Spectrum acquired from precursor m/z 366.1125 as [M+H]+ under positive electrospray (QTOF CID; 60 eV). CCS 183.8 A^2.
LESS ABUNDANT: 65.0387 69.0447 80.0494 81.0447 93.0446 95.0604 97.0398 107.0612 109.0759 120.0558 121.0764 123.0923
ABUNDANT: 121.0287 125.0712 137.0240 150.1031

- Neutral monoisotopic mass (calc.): 365.1045
- MolecularFormula: C16H19N3O5S
- How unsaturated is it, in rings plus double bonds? 9
- Structure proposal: C(C)n1cc(C2CN(S(=O)(=O)c3ccc4c(c3)OCO4)CCO2)cn1
